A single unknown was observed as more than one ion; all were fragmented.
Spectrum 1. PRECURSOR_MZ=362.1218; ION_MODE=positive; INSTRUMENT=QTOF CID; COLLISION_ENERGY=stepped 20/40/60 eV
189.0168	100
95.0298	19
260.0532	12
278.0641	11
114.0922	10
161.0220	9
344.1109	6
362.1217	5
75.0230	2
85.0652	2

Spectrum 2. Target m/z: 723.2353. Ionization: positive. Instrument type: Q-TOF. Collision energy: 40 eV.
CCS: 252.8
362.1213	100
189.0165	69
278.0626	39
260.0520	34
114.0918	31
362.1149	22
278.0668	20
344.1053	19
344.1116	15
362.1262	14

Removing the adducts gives 361.1145 from 362.1218 as [M+H]+; 361.1140 from 723.2353 as [2M+H]+.
1. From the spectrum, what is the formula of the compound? C16H18F3NO5
2. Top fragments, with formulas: from the [2M+H]+ precursor, 362.1213 C16H19F3NO5+, 278.0626 C14H10F2NO3+, 260.0520 C14H8F2NO2+, 114.0918 C6H12NO+
3. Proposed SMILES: N(CCC(=O)O)(C(=O)c1ccc(OC(F)(F)F)cc1)C1CCOCC1
